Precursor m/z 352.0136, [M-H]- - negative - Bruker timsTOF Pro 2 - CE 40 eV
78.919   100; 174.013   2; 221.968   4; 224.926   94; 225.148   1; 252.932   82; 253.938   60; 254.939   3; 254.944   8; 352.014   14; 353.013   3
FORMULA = C14H16BrN3OS
SMILES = Brc1ccccc1-c1nnc(SCC2CCCCO2)[nH]1
